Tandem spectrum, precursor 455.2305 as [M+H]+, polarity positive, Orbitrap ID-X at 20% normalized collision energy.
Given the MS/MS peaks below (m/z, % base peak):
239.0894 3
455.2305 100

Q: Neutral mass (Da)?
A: 454.2230
Q: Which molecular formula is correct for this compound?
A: C25H26N8O
Q: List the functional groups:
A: amide, benzene ring, pyridine, imidazole, pyrazole
Q: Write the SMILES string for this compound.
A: CCc1cc(C(N)=O)ccc1-n1nc(C(C)C)c2c(-n3cnc(-c4cnn(C)c4)c3)ccnc21
